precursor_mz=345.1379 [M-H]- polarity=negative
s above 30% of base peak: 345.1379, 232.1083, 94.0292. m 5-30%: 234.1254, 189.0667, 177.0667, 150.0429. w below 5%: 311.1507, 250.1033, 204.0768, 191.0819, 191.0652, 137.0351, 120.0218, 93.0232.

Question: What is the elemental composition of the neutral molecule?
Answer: C17H22N4O2S
Question: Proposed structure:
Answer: Cc1nc(CN2CCC(CNC(=O)c3cccnc3O)CC2)cs1
Question: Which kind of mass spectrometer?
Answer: Bruker timsTOF Pro 2
Question: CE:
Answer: 40 eV
Question: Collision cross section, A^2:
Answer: 202.9
